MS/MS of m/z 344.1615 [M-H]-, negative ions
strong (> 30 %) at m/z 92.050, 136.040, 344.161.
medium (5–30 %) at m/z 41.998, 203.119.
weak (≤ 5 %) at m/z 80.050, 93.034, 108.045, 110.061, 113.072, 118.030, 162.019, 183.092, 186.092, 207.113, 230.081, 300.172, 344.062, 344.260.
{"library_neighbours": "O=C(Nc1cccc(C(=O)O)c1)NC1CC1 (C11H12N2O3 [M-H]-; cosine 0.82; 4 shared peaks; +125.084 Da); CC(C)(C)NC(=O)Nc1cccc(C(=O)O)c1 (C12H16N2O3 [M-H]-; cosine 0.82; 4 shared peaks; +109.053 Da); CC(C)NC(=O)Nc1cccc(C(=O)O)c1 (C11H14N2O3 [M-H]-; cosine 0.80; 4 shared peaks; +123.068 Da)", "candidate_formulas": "C18H23N3O4 (-0.2 ppm), C11H23N9O2S (-2.2 ppm), C11H29ClN5O3P (-2.5 ppm), C12H24N7O3P (+2.8 ppm), C13H23F4N3O3 (+3.5 ppm); 25 CHNOPSFCl formulas within 5 ppm", "formula": "C18H23N3O4", "diagnostic_ions": "41.998 = cyanate", "rdbe": "9", "groups": "carboxylic acid; amide; urea; benzene ring; piperidine; pyrrolidine", "smiles": "O=C(O)c1ccc(NC(=O)C2CCN(C(=O)N3CCCC3)CC2)cc1", "instrument": "Orbitrap ID-X", "collision_energy": "NCE 20/45/60 merged"}
